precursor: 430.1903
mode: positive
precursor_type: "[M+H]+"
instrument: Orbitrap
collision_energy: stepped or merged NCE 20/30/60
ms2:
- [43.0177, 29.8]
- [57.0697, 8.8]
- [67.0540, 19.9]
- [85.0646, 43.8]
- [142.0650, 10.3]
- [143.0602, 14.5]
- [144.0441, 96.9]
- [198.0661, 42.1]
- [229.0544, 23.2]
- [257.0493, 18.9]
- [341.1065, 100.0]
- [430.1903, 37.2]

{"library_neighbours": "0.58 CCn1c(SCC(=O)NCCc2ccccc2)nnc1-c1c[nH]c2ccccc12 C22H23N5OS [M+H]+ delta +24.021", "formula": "C21H27N5O3S", "precursor_ion": "C21H28N5O3S+", "fragments": "341.1065 C17H17N4O2S+, 257.0493 C12H9N4OS+, 229.0544 C11H9N4S+, 85.0646 C5H9O+, 67.0540 C5H7+, 57.0697 C4H9+, 43.0177 C2H3O+", "groups": "amide; methoxy; thioether; benzene ring; indole", "smiles": "COCCCNC(=O)CSc1nnc(-c2c[nH]c3ccccc23)n1CC1CCCO1"}
